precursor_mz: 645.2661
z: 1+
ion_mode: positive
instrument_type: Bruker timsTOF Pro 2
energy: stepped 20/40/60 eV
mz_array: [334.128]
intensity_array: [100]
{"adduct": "[2M+Na]+", "formula": "C16H17N5O2"}
